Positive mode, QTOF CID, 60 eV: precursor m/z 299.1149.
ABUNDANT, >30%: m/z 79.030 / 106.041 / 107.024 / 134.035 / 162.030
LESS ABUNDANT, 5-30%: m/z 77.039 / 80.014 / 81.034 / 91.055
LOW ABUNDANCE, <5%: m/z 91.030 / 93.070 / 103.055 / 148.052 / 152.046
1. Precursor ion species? [M+H]+
2. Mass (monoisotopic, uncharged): 298.1066
3. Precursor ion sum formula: C15H15N4O3+
4. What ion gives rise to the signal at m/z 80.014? C4H2NO+
5. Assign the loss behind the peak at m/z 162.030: C8H11NO
6. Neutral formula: C15H14N4O3
7. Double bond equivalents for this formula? 11
8. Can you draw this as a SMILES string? O=C(c1cnc2[nH]c(=O)[nH]c2c1)N1CC(Cc2ccoc2)C1
